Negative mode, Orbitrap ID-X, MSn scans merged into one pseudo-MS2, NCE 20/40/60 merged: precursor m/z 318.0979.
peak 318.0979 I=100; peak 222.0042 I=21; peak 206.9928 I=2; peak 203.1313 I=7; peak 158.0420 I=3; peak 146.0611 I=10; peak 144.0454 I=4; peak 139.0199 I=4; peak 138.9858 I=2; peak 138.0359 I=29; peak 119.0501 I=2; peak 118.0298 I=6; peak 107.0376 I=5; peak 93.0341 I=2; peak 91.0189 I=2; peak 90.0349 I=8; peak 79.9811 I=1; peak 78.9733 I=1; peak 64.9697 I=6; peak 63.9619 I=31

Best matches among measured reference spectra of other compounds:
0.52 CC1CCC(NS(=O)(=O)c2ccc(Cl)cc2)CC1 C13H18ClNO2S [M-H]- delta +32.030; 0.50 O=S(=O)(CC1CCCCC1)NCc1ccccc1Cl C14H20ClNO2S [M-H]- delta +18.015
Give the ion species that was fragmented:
[M-H]-
Based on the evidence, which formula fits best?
C14H19F2NO3S
Functional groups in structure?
sulfonamide; benzene ring
Output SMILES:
O=S(=O)(NC1CCCCCC1)c1ccc(OC(F)F)cc1
Name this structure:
N-cycloheptyl-4-(difluoromethoxy)benzenesulfonamide
